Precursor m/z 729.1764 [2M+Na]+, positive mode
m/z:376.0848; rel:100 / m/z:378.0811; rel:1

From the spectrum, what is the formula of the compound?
C17H15N5O2S
MS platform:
Bruker timsTOF Pro 2
Energy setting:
40 eV
CCS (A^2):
244.6
